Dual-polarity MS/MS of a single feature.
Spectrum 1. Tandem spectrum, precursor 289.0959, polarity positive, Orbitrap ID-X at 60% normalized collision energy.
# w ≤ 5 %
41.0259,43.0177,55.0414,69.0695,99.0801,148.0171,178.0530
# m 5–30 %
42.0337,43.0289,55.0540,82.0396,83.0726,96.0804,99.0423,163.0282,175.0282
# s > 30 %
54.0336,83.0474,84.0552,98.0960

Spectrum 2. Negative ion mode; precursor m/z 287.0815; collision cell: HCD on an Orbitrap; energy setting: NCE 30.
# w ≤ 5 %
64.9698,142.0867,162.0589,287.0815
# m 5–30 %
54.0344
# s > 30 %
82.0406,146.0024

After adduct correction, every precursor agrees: 288.0886 from 289.0959 as [M+H]+, 288.0888 from 287.0815 as [M-H]-.
What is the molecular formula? C10H16N4O4S. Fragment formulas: from the [M-H]- precursor, 146.0024 C3H4N3O2S-, 82.0406 C3H4N3-, 54.0344 C3H4N-. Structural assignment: Cn1nncc1S(=O)(=O)N1CCC(C)(C)C1C(=O)O.
